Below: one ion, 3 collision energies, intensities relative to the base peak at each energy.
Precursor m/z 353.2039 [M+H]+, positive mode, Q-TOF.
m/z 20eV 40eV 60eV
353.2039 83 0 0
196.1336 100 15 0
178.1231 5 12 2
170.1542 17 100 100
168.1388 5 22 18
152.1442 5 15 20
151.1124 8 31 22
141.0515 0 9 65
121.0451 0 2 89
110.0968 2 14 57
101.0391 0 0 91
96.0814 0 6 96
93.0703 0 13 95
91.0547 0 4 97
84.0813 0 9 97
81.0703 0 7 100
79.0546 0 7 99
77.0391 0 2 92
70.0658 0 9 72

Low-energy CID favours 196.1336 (C11H18NO2+), whereas high-energy CID favours 81.0703 (C6H9+).
Formula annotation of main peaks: 196.1336 C11H18NO2+, 178.1231 C11H16NO+, 170.1542 C10H20NO+, 168.1388 C10H18NO+, 152.1442 C10H18N+, 141.0515 C8H7F2+, 121.0451 C8H6F+, 110.0968 C7H12N+. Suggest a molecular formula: C19H26F2N2O2. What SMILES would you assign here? c1cc(F)cc(CCNC(=O)N2CCCC(C3CCCCO3)C2)c1F. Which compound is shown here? N-[2-(2,5-difluorophenyl)ethyl]-3-(oxan-2-yl)piperidine-1-carboxamide.
